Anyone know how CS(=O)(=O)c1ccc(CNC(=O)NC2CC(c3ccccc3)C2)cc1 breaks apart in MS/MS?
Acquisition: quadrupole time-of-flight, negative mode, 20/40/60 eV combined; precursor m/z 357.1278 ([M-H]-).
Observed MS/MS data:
63.963:6 92.027:7 145.042:11 155.016:63 184.040:12 184.044:10 210.023:100 357.128:65
Collision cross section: 197.6
